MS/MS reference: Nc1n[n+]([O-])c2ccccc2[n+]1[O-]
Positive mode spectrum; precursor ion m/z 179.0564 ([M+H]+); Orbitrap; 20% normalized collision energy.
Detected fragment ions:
101.003 22
162.054 100 C7H6N4O+
179.057 48 C7H7N4O2+
